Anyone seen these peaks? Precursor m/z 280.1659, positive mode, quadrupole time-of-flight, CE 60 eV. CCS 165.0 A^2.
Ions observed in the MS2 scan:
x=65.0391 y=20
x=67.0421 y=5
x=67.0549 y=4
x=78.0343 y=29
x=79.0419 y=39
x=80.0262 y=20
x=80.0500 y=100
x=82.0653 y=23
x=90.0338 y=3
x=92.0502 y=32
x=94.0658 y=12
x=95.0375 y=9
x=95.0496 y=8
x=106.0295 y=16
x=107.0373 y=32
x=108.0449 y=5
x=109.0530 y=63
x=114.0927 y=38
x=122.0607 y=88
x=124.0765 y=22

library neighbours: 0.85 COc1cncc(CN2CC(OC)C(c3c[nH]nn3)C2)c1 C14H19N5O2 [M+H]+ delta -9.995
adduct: [M+H]+
neutral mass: 279.1583
candidate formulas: C14H21N3O3 (+1.2 ppm), C8H22N7O2P (+4.9 ppm), C13H26ClNO3 (-5.4 ppm), C14H24ClF2N (+7.5 ppm), C12H18FN7 (-7.7 ppm); 11 CHNOPSFCl formulas within 10 ppm
formula: C14H21N3O3
fragments: 122.0607 C7H8NO+; 109.0530 C6H7NO+; 80.0500 C5H6N+
smiles: COCC1(C(N)=O)CCCN1Cc1cncc(OC)c1
